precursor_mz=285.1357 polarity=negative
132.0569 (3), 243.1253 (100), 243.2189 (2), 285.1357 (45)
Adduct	[M-H]-
Formula	C15H18N4O2
Neutral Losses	C2H2O (ketene) to 243.1253
Groups	amide; benzene ring; piperidine; pyrazole
Smiles	CC(=O)N1CCCC(C(=O)Nc2ccc3c[nH]nc3c2)C1
Instrument	Bruker timsTOF Pro 2
Collision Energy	20 eV
Ccs	173.0
